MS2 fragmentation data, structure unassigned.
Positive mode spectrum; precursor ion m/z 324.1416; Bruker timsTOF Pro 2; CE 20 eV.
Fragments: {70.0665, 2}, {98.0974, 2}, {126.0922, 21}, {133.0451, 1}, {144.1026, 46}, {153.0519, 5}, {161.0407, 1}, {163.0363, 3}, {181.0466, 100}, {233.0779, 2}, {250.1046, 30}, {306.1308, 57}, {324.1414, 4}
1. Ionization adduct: [M+H]+
2. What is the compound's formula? C17H19F2NO3
3. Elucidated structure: CC(CN(C(=O)C1CC1c1cccc(F)c1F)C1CC1)C(=O)O
4. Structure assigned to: 3-{N-cyclopropyl-1-[2-(2,3-difluorophenyl)cyclopropyl]formamido}-2-methylpropanoic acid
